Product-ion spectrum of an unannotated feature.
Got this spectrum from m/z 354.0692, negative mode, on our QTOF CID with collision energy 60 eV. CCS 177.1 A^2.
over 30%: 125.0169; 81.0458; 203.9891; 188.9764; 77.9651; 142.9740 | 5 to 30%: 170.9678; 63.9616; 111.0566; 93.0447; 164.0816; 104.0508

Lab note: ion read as [M-H]-, so M = 354.0692 + 1.0073 = 355.0765 Da.
formula_candidates=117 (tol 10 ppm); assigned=C15H18ClN3O3S; error=+2.1 ppm; rdbe=8
Fragment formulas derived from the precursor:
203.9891 C7H7ClNO2S-, loss of C8H10N2O
170.9678 C7H4ClOS-, loss of C8H13N3O2
142.9740 C6H4ClS-, loss of C9H13N3O3
125.0169 C7H6Cl-, loss of C8H11N3O3S
81.0458 C4H5N2-, loss of C11H12ClNO3S
77.9651 NO2S-, loss of C15H17ClN2O
63.9616 O2S-, loss of C15H17ClN3O
Proposed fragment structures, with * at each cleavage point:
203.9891 *NS(=O)(=O)c1cc(Cl)ccc1C
125.0169 *c1cc(Cl)ccc1C
81.0458 *c1cnn(C)c1
77.9651 *NS(*)(=O)=O
Name: 5-chloro-2-methyl-N-[(2R,3S)-2-(1-methyl-1H-pyrazol-4-yl)oxolan-3-yl]benzene-1-sulfonamide; Formula: C15H18ClN3O3S; SMILES: Cc1ccc(Cl)cc1S(=O)(=O)NC1CCOC1c1cnn(C)c1
Stereochemistry: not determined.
